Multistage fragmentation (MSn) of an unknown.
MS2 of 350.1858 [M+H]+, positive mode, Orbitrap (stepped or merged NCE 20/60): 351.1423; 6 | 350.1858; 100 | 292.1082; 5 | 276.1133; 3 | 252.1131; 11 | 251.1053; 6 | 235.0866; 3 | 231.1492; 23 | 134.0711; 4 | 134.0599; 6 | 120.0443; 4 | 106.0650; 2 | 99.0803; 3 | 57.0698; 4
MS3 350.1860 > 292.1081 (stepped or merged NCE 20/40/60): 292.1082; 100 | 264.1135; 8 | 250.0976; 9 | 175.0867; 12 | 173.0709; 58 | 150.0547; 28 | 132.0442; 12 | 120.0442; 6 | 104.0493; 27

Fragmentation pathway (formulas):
C21H24N3O2+ -(C4H10)-> C17H14N3O2+
Formula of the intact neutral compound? C21H23N3O2. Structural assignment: Cc1nc2ccccc2c(=O)n1-c1cccc(NC(=O)CC(C)(C)C)c1.
